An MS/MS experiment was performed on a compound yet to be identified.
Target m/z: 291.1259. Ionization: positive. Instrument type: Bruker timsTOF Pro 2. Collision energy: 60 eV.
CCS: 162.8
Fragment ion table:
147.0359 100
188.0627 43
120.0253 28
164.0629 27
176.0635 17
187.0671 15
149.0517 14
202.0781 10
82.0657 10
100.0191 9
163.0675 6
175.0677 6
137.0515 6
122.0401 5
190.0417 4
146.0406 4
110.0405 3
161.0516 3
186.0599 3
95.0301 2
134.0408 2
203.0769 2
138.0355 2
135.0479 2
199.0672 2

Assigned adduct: [M+H]+. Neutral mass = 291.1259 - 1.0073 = 290.1186 Da.
Filtering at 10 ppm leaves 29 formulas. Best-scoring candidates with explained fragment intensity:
C15H19N2O2P +0.7 ppm, 85%
C14H15FN4O2 +2.5 ppm, 99%
C9H18N6O3S +8.7 ppm, 82%
Result: C14H15FN4O2 explains the most MS/MS signal at +2.5 ppm, RDBE 9.
Taking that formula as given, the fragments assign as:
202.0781 C11H9FN3+, loss of C3H7NO2
188.0627 C10H7FN3+, loss of C4H9NO2
187.0671 C11H8FN2+, loss of C3H8N2O2
176.0635 C9H7FN3+, loss of C5H9NO2
164.0629 C8H7FN3+, loss of C6H9NO2
149.0517 C8H6FN2+, loss of C6H10N2O2
147.0359 C8H4FN2+, loss of C6H12N2O2
Bond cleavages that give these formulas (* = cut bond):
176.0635 *C(*)Nc1ncnc2ccc(F)cc12
164.0629 *Nc1ncnc2ccc(F)cc12
149.0517 *c1ncnc2ccc(F)cc12
147.0359 *c1ncnc2ccc(F)cc12
Best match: COC(=O)N1CCC(Nc2ncnc3ccc(F)cc23)C1 [C14H15FN4O2]
